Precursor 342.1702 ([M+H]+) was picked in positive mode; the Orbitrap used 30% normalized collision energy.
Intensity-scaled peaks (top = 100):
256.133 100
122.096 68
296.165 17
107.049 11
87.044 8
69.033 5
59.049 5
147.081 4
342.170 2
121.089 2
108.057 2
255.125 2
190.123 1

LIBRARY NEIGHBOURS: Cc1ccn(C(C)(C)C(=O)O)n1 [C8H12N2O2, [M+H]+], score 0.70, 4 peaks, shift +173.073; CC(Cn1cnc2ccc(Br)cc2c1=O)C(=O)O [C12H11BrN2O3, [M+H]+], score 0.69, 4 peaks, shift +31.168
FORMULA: C20H23NO4
DIAGNOSTIC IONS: 107.049 = hydroxybenzyl
CLASS: Benzene and substituted derivatives / Phenoxyacetic acid derivatives
SMILES: C(=O)(O)C(C)(C)Oc1ccc(CC(=O)Nc2cc(C)cc(C)c2)cc1
NAME: Efaproxiral
